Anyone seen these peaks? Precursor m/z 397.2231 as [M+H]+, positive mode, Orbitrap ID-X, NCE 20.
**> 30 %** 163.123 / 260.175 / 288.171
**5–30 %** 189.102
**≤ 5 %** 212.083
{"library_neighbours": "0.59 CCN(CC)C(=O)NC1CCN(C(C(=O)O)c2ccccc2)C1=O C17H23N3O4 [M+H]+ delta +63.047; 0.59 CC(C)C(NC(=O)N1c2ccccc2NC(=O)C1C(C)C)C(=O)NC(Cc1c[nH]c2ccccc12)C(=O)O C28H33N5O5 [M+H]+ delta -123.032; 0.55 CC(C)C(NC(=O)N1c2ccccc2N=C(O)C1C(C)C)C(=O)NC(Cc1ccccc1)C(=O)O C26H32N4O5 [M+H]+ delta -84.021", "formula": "C22H28N4O3", "rdbe": "11", "groups": "amide; phenol; aniline nitrogen; urea; benzene ring; piperazine", "smiles": "CC(C)C(NC(=O)N1CCN(c2ccccc2)CC1)C(=O)Nc1ccc(O)cc1"}
